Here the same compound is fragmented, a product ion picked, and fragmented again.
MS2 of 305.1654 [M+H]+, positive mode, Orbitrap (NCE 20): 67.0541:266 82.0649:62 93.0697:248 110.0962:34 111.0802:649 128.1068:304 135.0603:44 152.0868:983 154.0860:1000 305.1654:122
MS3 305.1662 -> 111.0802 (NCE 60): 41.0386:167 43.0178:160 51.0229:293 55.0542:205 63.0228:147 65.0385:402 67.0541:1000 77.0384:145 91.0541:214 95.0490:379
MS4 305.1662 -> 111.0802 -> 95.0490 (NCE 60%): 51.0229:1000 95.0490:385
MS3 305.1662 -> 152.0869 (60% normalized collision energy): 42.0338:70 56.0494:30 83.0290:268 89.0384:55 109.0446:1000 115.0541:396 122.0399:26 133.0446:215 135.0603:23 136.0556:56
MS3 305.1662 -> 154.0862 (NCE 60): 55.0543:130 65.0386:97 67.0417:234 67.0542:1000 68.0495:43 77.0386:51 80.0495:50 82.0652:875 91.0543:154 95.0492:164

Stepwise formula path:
C17H22FN2O2+ -(C10H11FN2O)-> C7H11O+ -(CH4)-> C6H7O+
C17H22FN2O2+ -(C8H11NO2)-> C9H11FN+
C17H22FN2O2+ -(C9H10FN)-> C8H12NO2+
Give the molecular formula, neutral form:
C17H21FN2O2
Enter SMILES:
O=C(NC1CC1c1cccc(F)c1)N1C2CCC1C(CO)C2
